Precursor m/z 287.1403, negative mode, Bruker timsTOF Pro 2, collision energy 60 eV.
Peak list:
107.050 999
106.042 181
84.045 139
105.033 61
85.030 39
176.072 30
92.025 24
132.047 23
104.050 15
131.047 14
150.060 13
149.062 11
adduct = [M-H]-
formula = C16H20N2O3
smiles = Cc1ccc(O)c(C(=O)N2CCN(C(=O)C3CC3)CC2)c1
